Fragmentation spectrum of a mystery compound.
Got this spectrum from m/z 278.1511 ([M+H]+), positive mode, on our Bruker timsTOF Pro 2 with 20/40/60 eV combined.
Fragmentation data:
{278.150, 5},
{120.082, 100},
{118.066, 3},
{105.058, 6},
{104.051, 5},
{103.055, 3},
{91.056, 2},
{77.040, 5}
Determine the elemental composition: C14H19N3O3. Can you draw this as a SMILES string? CN(CC(=O)N1CC(O)CC1C(N)=O)c1ccccc1.
